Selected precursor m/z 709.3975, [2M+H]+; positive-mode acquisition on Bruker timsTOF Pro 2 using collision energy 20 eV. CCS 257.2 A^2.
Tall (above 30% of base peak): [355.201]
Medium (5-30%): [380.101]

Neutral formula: C21H26N2O3.
